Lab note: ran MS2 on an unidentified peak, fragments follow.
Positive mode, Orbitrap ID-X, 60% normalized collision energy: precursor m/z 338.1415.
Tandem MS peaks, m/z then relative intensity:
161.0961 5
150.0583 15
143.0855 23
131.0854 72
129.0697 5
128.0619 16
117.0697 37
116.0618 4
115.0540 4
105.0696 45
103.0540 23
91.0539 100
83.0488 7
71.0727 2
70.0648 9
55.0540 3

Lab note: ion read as [M+H]+, so M = 338.1415 - 1.0073 = 337.1342 Da.
Taking C17H23NO4S from the 25 candidates at 5 ppm (-1.6 ppm error, RDBE 7).
Reading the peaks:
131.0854 C10H11+, loss of C7H13NO4S
117.0697 C9H9+, loss of C8H15NO4S
105.0696 C8H9+, loss of C9H15NO4S
103.0540 C8H7+, loss of C9H17NO4S
91.0539 C7H7+, loss of C10H17NO4S
Output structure CS(=O)(=O)C1CCN(C(=O)C2(c3ccccc3)CCOCC2)C1, formula C17H23NO4S.
